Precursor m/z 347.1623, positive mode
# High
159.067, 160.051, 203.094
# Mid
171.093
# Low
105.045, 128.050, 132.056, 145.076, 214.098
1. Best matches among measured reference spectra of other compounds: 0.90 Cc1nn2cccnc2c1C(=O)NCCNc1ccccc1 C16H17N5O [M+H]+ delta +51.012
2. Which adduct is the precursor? [M+H]+
3. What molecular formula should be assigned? C19H18N6O
4. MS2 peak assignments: 203.094 C10H11N4O+; 171.093 C11H11N2+; 160.051 C8H6N3O+; 159.067 C8H7N4+; 132.056 C7H6N3+
5. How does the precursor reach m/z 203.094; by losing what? C9H8N2
6. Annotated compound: 2-methyl-N-{2-[(quinolin-2-yl)amino]ethyl}pyrazolo[1,5-a]pyrimidine-3-carboxamide
7. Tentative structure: Cc1nn2cccnc2c1C(=O)NCCNc1ccc2ccccc2n1
8. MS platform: Bruker timsTOF Pro 2
9. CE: 40 eV
10. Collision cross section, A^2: 182.2
